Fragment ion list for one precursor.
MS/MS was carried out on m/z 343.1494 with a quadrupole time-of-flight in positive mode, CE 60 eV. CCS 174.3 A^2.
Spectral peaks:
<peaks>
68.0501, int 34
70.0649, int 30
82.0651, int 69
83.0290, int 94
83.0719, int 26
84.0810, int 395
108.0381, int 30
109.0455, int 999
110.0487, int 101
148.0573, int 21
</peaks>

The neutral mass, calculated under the [M+H]+ assumption, is 343.1494 - 1.0073 = 342.1421 Da.
Of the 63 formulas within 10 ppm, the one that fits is C16H23FN2O3S (+2.3 ppm, RDBE 6).
How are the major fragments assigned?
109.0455 C7H6F+, loss of C9H18N2O3S; fluorobenzyl
84.0810 C5H10N+, loss of C11H14FNO3S; tetrahydropyridinium (piperidine type)
82.0651 C5H8N+, loss of C11H16FNO3S
68.0501 C4H6N+, loss of C12H18FNO3S
Putative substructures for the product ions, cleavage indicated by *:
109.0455 *Cc1cccc(F)c1
84.0810 *C1CCN(*)CC1
82.0651 *C1CCN(*)CC1
Annotated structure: N-{1-[2-(3-fluorophenyl)acetyl]piperidin-4-yl}-N-methylethane-1-sulfonamide (C16H23FN2O3S), C1CN(C(=O)Cc2cccc(F)c2)CCC1N(C)S(=O)(=O)CC
